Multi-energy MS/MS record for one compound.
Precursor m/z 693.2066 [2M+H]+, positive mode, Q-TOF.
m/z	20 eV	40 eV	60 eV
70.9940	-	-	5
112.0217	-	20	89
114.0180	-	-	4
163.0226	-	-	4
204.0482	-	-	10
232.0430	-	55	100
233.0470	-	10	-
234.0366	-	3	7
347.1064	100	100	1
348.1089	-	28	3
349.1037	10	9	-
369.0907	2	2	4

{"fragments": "232.0430 C12H10NO2S+; 112.0217 C5H6NS+", "formula": "C17H18N2O4S", "smiles": "Cc1nc(COc2cccc(C(=O)N3CCC(C(=O)O)C3)c2)cs1"}
